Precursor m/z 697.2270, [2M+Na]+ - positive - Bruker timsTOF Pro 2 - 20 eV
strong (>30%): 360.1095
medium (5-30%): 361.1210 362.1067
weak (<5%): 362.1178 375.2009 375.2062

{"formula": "C16H20ClN3O3"}
